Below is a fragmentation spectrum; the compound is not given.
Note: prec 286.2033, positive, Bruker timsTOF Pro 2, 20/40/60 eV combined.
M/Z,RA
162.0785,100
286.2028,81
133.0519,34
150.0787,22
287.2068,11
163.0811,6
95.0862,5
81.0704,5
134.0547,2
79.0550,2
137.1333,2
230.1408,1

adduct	[M+H]+
precursor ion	C16H24N5+
formula	C16H23N5
rdbe	8
groups	aniline nitrogen; pyrazole; pyrimidine
smiles	CC(C)C1N(c2ncnc3c2cnn3C)CC12CCCC2
